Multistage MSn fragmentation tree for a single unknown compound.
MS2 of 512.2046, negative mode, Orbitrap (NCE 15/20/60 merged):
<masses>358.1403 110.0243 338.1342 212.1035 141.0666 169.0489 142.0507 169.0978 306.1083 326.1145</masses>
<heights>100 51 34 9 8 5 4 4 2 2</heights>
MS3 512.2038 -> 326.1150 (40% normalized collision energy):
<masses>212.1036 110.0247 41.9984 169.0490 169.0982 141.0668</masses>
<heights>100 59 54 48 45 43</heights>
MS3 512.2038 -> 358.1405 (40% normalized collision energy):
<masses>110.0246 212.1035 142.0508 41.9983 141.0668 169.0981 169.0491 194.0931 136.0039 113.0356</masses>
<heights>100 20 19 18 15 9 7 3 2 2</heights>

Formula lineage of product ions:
C23H31FN3O9- -(C6H15FO5)-> C17H16N3O4-
C23H31FN3O9- -(C5H11FO4)-> C18H20N3O5-
ADDUCT: [M+HCOO]-
FORMULA: C22H30FN3O7
SMILES: COC(=O)CC(NC(=O)C(C)NC(=O)C(NC(=O)OCc1ccccc1)C(C)C)C(=O)CF
